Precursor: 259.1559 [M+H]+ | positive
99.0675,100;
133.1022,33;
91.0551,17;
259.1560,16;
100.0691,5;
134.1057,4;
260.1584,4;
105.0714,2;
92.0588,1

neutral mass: 258.1481
formula: C14H18N4O
fragments: 133.1022 C10H13+; 99.0675 C3H7N4+; 91.0551 C7H7+
smiles: n1cn(C)c(NC(=O)C(c2ccccc2)C(C)C)n1
instrument: Bruker timsTOF Pro 2
collision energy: 20 eV
ccs: 160.3
